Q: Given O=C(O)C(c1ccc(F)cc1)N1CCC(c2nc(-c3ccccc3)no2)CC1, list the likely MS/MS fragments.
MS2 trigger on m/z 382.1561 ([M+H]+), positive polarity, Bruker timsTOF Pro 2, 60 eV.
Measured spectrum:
- > 30 %: 97.046,125.041
- 5–30 %: 77.040,84.082,95.030,109.046,112.077
- ≤ 5 %: 82.066,94.066,153.035,190.103
CCS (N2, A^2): 185.1
